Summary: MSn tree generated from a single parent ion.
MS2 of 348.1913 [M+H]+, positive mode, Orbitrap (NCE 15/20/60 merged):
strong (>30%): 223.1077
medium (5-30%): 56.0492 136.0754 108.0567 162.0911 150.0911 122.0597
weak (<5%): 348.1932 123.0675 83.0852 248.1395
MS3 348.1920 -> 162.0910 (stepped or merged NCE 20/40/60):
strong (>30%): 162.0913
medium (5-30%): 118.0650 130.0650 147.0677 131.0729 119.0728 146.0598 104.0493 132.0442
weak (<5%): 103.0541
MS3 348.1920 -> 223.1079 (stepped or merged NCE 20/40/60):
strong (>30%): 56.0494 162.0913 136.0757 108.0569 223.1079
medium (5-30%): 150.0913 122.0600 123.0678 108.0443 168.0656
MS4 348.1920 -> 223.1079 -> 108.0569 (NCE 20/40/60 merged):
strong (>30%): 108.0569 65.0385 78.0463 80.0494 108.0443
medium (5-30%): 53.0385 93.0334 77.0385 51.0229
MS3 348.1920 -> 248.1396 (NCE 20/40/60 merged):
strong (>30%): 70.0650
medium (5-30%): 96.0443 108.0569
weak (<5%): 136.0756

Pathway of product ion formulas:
C18H26N3O4+ -(C8H14N2O3)-> C10H12NO+
C18H26N3O4+ -(C7H11NO)-> C11H15N2O3+ -(C4H7N2O2)-> C7H8O+
C18H26N3O4+ -(C5H8O2)-> C13H18N3O2+
Formula: C18H25N3O4
Smiles: COc1ccc(N2CC(CNC(=O)NC3CCCCC3)OC2=O)cc1
